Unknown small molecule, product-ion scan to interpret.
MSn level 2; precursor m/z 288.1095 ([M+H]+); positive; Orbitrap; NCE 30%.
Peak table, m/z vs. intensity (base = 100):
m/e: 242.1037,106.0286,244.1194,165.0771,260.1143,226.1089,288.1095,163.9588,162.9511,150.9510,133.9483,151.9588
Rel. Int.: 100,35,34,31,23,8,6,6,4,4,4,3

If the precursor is [M+H]+, then M = 288.1095 - 1.0073 = 287.1022 Da.
Of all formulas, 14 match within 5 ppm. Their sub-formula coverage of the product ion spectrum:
C13H13N5O3 +1.3 ppm, 92%
C9H18FNO8 +2.0 ppm, 66%
C10H14FN5O4 -2.6 ppm, 26%
C13H21NO2S2 +3.0 ppm, 89%
A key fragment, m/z 226.1089, matches C12H12N5+ derived from C13H13N5O3 and has no counterpart in C13H21NO2S2.
Final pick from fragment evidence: C13H13N5O3, at +1.3 ppm, RDBE 10.
Here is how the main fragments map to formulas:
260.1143 C12H14N5O2+, loss of carbon monoxide (CO)
244.1194 C12H14N5O+, loss of carbon dioxide (CO2)
242.1037 C12H12N5O+, loss of formic acid (or H2O + CO) (CH2O2)
165.0771 C7H9N4O+, loss of C6H5NO2
106.0286 C6H4NO+, loss of C7H10N4O2
Record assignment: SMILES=Cc1nnc(NC(=O)c2ccc(C(=O)O)nc2)n1C1CC1; formula=C13H13N5O3
